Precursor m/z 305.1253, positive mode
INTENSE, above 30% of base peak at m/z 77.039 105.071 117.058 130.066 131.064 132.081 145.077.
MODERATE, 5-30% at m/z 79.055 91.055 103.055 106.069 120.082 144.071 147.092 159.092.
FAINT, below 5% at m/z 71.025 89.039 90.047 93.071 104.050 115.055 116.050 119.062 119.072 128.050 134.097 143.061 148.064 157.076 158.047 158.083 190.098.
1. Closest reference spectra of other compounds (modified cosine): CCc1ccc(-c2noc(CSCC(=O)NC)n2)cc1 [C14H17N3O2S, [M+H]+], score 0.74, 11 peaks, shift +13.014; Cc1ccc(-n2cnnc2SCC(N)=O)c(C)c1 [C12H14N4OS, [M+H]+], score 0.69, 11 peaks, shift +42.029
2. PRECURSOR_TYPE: [M+H]+
3. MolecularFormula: C14H16N4O4
4. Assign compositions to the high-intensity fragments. 105.071 C8H9+, 103.055 C8H7+, 91.055 C7H7+, 90.047 C7H6+, 77.039 C6H5+
5. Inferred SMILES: Cc1ccc(C)c(-n2cnc(=O)n2CC(=O)NCC(=O)O)c1
6. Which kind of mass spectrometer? Bruker timsTOF Pro 2
7. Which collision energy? 60 eV
8. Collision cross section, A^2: 177.1
